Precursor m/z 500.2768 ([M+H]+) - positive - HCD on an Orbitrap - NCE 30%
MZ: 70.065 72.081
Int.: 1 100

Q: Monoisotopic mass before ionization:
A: 499.2696
Q: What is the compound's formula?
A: C28H33N7O2
Q: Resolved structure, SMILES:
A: C=CC(=O)Nc1cc(Nc2nccc(-c3cn(C)c4ccccc34)n2)c(OC)cc1N(C)CCN(C)C
Q: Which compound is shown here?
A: osimertinib
